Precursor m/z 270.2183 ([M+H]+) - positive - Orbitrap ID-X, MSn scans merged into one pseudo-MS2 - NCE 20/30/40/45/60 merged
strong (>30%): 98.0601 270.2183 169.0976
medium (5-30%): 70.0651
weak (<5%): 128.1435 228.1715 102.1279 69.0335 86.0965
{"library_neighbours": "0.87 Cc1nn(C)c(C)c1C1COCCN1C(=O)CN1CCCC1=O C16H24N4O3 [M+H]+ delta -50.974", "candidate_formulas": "C14H27N3O2 (+2.6 ppm)", "formula": "C14H27N3O2", "fragments": "169.0976 C8H13N2O2+, 98.0601 C5H8NO+, 70.0651 C4H8N+", "class": "Organic acids and derivatives > Carboxylic acids and derivatives > Amino acids, peptides, and analogues", "smiles": "CC(C)N(CCNC(=O)CN1CCCC1=O)C(C)C", "name": "pramiracetam"}
